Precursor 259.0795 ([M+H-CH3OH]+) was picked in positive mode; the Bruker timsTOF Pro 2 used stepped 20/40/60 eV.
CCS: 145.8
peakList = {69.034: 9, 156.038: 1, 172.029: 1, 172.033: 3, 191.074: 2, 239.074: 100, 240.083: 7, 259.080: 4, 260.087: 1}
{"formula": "C11H13F3N4O2", "smiles": "n1c(-c2cn(C)nc2C(F)(F)F)noc1C(C)(C)OC"}
